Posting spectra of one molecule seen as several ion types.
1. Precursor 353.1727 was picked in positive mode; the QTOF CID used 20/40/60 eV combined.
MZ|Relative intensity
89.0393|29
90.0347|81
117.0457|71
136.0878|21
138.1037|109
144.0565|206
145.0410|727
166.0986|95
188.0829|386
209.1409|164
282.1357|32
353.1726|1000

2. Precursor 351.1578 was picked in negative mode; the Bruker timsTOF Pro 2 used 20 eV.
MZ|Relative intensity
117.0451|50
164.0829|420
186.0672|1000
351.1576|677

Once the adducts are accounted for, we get 352.1654 from 353.1727 as [M+H]+; 352.1651 from 351.1578 as [M-H]-.
{"formula": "C18H20N6O2", "fragments": "from the [M-H]- precursor, 186.0672 C10H8N3O-; 164.0829 C8H10N3O-; 117.0451 C7H5N2-", "smiles": "CN(C)c1nccc(C2CN(C(=O)c3n[nH]c4ccccc34)CCO2)n1"}
